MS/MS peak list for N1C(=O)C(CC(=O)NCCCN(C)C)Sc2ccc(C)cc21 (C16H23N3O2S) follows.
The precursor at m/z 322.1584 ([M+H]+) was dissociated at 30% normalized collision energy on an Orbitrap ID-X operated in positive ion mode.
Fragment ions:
{"mz": [277.1007, 138.0544, 322.1584, 220.0426, 259.0897],
 "I": [100, 63, 36, 12, 9],
 "assignment": ["C14H17N2O2S+", "C7H8NO2+", "C16H24N3O2S+", "C11H10NO2S+", "C14H15N2OS+"]}
